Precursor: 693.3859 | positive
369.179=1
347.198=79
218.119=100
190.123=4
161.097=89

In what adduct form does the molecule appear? [2M+H]+
Give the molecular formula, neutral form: C19H26N2O4
Elemental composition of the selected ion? C38H53N4O8+
Proposed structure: CC(C)(C)c1ccc(C(=O)NCC(=O)NC2C(=O)OCC2(C)C)cc1
Which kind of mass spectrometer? Bruker timsTOF Pro 2
Energy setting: stepped 20/40/60 eV
CCS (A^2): 268.5
